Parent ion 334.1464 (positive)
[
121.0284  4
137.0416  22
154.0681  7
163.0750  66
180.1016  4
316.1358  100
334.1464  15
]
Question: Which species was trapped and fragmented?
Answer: [M+H]+
Question: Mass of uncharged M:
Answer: 333.1399
Question: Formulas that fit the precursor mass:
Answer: C19H16FN5 (+0.4 ppm), C8H21F2N7O3S (-1.0 ppm), C11H26ClFN3O3P (+2.1 ppm), C18H23NO3S (-2.2 ppm), C9H25FN5O3PS (-2.6 ppm); 23 CHNOPSFCl formulas within 5 ppm
Question: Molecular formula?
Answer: C18H23NO3S
Question: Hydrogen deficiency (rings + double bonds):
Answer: 8
Question: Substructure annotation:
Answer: amide; alcohol; benzene ring; thiophene
Question: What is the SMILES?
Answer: CC(C)Oc1ccc(C(=O)NCC(C)(O)Cc2ccsc2)cc1
Question: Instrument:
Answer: Orbitrap ID-X
Question: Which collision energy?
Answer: NCE 15
